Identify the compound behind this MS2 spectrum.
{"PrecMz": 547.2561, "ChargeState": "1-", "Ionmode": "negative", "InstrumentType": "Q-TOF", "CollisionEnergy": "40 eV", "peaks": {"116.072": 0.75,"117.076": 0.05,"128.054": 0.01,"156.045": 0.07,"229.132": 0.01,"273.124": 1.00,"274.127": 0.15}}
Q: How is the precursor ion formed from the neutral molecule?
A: [2M-H]-
Q: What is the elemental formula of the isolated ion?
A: C30H35N4O6-
Q: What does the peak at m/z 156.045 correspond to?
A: C10H6NO-
Q: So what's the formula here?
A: C15H18N2O3
Q: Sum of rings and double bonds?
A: 8
Q: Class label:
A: Organic acids and derivatives > Carboxylic acids and derivatives
Q: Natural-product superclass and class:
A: Amino acids and Peptides / Small peptides
Q: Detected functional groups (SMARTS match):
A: carboxylic acid, amide, benzene ring, indole
Q: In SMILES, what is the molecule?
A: CC(C)C(NC(=O)Cc1c[nH]c2ccccc12)C(=O)O
Q: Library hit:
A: 2-[2-(1H-indol-3-yl)acetamido]-3-methylbutanoic acid
Q: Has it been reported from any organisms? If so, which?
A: Solanum lycopersicum
